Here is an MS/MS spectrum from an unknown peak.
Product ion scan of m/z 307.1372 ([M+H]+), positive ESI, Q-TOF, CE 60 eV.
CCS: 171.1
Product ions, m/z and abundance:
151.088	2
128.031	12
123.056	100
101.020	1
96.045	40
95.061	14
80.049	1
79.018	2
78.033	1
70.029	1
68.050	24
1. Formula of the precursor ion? C15H17F2N4O+
2. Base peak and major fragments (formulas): 128.031 C6H4F2N+; 123.056 C6H7N2O+; 95.061 C5H7N2+; 68.050 C4H6N+
3. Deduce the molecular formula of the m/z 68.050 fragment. C4H6N+
4. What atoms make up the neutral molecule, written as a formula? C15H16F2N4O
5. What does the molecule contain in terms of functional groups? tertiary amine, pyridine, pyrimidine, aryl fluoride
6. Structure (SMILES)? CCOc1ncnc2c1CN(Cc1cc(F)ncc1F)CC2
